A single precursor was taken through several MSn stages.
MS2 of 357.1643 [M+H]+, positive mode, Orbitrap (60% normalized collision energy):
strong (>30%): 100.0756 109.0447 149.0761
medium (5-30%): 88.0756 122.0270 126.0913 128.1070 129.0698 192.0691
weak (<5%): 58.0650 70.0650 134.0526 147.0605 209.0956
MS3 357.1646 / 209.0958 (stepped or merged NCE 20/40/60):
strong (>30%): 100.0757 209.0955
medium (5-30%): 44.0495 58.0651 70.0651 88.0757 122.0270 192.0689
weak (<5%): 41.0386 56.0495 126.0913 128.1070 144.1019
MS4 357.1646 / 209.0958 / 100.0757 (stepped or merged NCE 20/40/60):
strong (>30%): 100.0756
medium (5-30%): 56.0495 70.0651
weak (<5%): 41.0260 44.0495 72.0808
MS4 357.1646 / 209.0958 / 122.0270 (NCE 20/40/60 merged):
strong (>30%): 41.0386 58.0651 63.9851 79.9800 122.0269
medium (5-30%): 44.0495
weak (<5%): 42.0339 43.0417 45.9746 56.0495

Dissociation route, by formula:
C17H26FN2O3S+, minus C10H9F gives C7H17N2O3S+, minus C2H7NO2S gives C5H10NO+
C17H26FN2O3S+, minus C10H9F gives C7H17N2O3S+, minus C4H9NO gives C3H8NO2S+
{"formula": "C17H25FN2O3S", "smiles": "O=S(=O)(CCCN1CCOCC1)NC1CCCc2ccc(F)cc21"}
